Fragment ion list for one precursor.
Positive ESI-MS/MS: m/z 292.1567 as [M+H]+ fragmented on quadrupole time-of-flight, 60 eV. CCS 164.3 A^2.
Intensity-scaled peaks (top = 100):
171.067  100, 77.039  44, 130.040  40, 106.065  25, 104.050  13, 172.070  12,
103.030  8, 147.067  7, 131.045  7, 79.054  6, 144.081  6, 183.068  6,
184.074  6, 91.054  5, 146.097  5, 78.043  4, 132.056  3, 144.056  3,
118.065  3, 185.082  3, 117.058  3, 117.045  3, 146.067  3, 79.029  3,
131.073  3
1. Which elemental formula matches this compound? C17H17N5
2. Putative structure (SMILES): c1ccc(N2CCC(Nc3ccc4nccnc4n3)C2)cc1
